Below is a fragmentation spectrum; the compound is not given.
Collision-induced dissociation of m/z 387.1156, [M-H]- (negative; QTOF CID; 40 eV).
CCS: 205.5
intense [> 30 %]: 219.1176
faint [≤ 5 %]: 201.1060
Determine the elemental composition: C17H25ClN2O4S. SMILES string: Cc1c(C(=O)O)cc(Cl)cc1S(=O)(=O)NCC1N(C)CCCC1(C)C. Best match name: 5-chloro-2-methyl-3-{[(1,3,3-trimethylpiperidin-2-yl)methyl]sulfamoyl}benzoic acid.
